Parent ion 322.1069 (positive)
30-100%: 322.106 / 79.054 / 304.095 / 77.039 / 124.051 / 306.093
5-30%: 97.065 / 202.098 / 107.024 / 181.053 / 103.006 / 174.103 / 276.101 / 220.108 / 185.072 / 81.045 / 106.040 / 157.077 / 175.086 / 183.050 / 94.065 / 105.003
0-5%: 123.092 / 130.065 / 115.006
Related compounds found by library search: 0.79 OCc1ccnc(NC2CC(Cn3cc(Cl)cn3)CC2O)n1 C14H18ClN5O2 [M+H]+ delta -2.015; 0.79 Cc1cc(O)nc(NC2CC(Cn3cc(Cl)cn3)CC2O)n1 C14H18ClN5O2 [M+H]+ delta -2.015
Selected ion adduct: [M+H]+
Q: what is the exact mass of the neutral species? 321.0993
Give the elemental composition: C14H16ClN5O2
Interpreted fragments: 304.095 C14H15ClN5O+, 181.053 C9H10ClN2+, 124.051 C5H6N3O+, 107.024 C5H3N2O+, 103.006 C3H4ClN2+, 97.065 C6H9O+, 79.054 C6H7+, 77.039 C6H5+
Enter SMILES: O=C(NC1CC(Cn2cc(Cl)cn2)CC1O)c1ccnnc1
Substance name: rac-N-[(1R,2R)-4-[(4-chloro-1H-pyrazol-1-yl)methyl]-2-hydroxycyclopentyl]pyridazine-4-carboxamide
Instrument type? Bruker timsTOF Pro 2
Collision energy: 20/40/60 eV combined
Collision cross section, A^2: 176.4
